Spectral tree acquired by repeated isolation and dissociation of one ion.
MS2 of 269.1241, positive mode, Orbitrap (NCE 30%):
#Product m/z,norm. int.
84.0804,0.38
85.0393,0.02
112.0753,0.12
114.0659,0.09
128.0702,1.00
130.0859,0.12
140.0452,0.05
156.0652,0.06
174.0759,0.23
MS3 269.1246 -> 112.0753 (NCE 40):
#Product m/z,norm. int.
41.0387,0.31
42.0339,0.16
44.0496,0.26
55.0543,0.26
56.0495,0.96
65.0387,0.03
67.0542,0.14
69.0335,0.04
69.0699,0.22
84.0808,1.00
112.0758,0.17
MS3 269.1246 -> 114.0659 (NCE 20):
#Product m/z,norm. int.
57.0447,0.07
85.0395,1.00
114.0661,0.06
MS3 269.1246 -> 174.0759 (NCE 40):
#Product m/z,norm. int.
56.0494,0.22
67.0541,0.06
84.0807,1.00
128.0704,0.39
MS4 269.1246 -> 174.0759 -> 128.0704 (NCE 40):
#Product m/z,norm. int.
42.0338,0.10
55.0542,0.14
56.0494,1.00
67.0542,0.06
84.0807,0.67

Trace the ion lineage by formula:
C11H17N4O4+ -(C5H7N3O3)-> C6H10NO+
C11H17N4O4+ -(C7H9NO3)-> C4H8N3O+
Determine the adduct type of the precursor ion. [M+H]+. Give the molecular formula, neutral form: C11H16N4O4. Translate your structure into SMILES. Cc1noc(CNC(=O)N2CCCC(C(=O)O)C2)n1.
